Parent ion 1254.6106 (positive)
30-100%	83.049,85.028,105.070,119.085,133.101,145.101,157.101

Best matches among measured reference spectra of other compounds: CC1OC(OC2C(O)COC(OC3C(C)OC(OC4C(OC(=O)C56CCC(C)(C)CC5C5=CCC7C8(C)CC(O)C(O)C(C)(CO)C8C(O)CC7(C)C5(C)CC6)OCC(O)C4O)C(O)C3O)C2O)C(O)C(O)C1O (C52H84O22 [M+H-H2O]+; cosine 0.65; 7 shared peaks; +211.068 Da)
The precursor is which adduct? [M+NH4]+
Determine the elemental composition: C58H92O28
What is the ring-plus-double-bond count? 13
How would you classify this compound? Terpene glycosides
NPClassifier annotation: Terpenoids; Triterpenoids
What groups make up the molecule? carboxylic acid, ester, alcohol, glycoside
Molecule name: Butyroside C
SMILES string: C1(OC2C(C)OC(OC3C(OC(=O)C45CCC(C)(C)CC4C4=CCC6C7(C)CC(O)C(OC8OC(C(=O)O)C(O)C(O)C8O)C(C)(CO)C7C(O)CC6(C)C4(C)CC5)OCC(O)C3O)C(O)C2O)OCC(O)C(OC2OC(C)C(O)C(O)C2O)C1O
Identify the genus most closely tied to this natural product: Mimusops
MS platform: Orbitrap ID-X
Energy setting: 60% (normalized)
